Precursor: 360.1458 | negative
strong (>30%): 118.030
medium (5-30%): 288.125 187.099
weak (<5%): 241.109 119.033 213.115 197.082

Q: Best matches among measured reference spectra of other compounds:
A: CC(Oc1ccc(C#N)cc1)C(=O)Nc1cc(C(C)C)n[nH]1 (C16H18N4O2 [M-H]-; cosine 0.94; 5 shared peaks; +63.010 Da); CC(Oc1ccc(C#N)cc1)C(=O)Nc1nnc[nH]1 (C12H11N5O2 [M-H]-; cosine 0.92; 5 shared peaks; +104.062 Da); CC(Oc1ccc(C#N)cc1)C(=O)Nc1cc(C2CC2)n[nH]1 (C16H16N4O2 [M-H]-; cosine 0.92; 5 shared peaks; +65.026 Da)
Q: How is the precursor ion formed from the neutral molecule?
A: [M-H]-
Q: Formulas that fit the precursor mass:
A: C11H25ClFN5O5 (+0.7 ppm), C20H19N5O2 (-2.2 ppm), C15H19N7O4 (+8.9 ppm); 67 CHNOPSFCl formulas within 10 ppm
Q: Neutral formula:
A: C20H19N5O2
Q: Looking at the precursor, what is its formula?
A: C20H18N5O2-
Q: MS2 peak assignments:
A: 288.125 C17H14N5-, 187.099 C10H11N4-, 118.030 C7H4NO-
Q: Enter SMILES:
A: N#Cc1ccc(OC(C)C(=O)Nc2ccccc2-c2nc(CC)n[nH]2)cc1
Q: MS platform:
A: Bruker timsTOF Pro 2
Q: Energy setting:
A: 40 eV
Q: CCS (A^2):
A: 190.1
